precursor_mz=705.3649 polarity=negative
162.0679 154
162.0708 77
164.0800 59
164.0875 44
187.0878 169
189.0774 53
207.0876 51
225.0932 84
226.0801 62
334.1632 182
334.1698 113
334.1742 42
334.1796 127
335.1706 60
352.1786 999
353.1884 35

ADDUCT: [2M-H]-
FORMULA: C19H23N5O2
PRECURSOR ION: C38H45N10O4-
FRAGMENTS: 352.1786 C19H22N5O2-, 187.0878 C11H11N2O-, 162.0679 C8H8N3O-
SMILES: CCn1c(C(=O)NCC2CC(c3nnc[nH]3)CC2O)cc2ccccc21
NAME: 1-ethyl-N-{[(1S,2S,4R)-2-hydroxy-4-(4H-1,2,4-triazol-3-yl)cyclopentyl]methyl}-1H-indole-2-carboxamide
INSTRUMENT: Bruker timsTOF Pro 2
COLLISION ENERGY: 60 eV
CCS: 257.7
